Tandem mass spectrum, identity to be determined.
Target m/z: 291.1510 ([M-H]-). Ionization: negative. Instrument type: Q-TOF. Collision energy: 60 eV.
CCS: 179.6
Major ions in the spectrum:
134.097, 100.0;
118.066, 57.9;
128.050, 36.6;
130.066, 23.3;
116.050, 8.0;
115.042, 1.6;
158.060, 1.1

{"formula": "C19H20N2O", "smiles": "CC(C)c1ccc(NC(=O)Cc2c[nH]c3ccccc23)cc1", "name": "2-(1H-indol-3-yl)-N-[4-(propan-2-yl)phenyl]acetamide"}
